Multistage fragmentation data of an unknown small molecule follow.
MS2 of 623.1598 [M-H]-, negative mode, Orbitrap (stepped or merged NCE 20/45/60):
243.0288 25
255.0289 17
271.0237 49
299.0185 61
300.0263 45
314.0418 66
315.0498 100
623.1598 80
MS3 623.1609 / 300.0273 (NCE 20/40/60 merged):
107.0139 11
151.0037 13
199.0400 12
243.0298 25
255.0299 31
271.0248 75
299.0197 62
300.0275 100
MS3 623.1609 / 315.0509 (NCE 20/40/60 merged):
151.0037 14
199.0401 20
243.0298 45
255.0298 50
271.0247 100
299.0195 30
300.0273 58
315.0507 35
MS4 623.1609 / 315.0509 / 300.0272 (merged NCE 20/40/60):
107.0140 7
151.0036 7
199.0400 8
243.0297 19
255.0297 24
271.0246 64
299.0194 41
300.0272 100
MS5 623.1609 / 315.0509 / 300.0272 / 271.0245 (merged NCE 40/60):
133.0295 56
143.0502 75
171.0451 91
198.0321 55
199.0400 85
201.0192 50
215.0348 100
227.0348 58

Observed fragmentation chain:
C28H31O16-, minus C13H23O9 gives C15H8O7-
C28H31O16-, minus C12H20O9 gives C16H11O7-, minus CH3 gives C15H8O7-, minus CHO gives C14H7O6-
Formula: C28H32O16
Class: Flavonoid glycosides
Name: Narcissoside
Smiles: COc1cc(-c2oc3cc(O)cc(O)c3c(=O)c2OC2OC(COC3OC(C)C(O)C(O)C3O)C(O)C(O)C2O)ccc1O
Reported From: Calendula officinalis, Ginkgo biloba, Artemisia capillaris, among others
